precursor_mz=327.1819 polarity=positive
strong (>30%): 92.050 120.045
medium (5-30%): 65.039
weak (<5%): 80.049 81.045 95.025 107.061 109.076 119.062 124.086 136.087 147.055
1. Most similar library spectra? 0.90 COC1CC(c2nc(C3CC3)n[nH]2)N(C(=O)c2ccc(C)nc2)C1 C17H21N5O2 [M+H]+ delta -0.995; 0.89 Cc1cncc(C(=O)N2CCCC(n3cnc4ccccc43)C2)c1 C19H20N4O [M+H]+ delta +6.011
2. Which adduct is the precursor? [M+H]+
3. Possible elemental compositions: C10H24ClFN8O (+0.2 ppm), C18H22N4O2 (+1.1 ppm), C12H28Cl2N6 (-1.9 ppm), C16H21F3N4 (+8.6 ppm), C10H23FN6O5 (+9.9 ppm); 33 CHNOPSFCl formulas within 10 ppm
4. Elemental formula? C18H22N4O2
5. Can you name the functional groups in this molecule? amide, pyridine, pyrazole
6. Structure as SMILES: Cc1ccncc1C(=O)NC1CCOC1c1cnn(CC2CC2)c1
7. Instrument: Bruker timsTOF Pro 2
8. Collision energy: 60 eV
9. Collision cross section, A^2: 186.2
